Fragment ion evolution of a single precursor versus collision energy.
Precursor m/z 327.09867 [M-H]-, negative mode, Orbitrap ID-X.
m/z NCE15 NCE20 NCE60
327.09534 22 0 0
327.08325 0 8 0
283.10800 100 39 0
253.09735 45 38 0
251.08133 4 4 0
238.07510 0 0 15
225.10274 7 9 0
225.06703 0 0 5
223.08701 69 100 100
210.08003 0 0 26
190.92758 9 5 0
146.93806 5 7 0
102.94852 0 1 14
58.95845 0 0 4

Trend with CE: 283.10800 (C16H15N2O3-) dominant early, 223.08701 (C14H11N2O-) dominant late.
formula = C17H16N2O5
class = Naphthyridines
smiles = COc1cc2nc(O)c3c(C)nc(C)c(C(=O)O)c3c2cc1OC
